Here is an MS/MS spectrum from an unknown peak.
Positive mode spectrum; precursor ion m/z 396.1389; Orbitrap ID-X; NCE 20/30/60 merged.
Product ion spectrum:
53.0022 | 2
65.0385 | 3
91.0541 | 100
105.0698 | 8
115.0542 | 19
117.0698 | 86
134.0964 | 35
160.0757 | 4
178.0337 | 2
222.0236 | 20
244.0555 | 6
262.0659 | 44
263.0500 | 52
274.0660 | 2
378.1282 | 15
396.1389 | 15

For [M+H]+ the neutral molecule weighs 396.1389 - 1.0073 = 395.1316.
Elemental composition C16H16F3N7O2 (-0.3 ppm, RDBE 11), picked from 68 formulas within 5 ppm.
Can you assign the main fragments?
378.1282 C16H15F3N7O+, loss of water (H2O)
262.0659 C7H7F3N7O+, loss of C9H10O
244.0555 C7H5F3N7+, loss of C9H12O2
160.0757 C10H10NO+, loss of C6H7F3N6O
134.0964 C9H12N+, loss of C7H5F3N6O2
117.0698 C9H9+, loss of C7H8F3N7O2
115.0542 C9H7+, loss of C7H10F3N7O2
105.0698 C8H9+, loss of C8H8F3N7O2
91.0541 C7H7+, loss of C9H10F3N7O2; benzyl/tropylium
Which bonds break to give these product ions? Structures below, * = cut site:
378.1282 *CC(Cc1ccccc1)NC(=O)c1nc(C)n(-c2n[nH]c(C(F)(F)F)n2)n1
262.0659 *NC(=O)c1nc(C)n(-c2n[nH]c(C(F)(F)F)n2)n1
160.0757 *CC(Cc1ccccc1)NC(*)=O
134.0964 *CC(Cc1ccccc1)N*
Formula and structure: C16H16F3N7O2; c1(-n2nc(C(=O)NC(CO)Cc3ccccc3)nc2C)n[nH]c(C(F)(F)F)n1
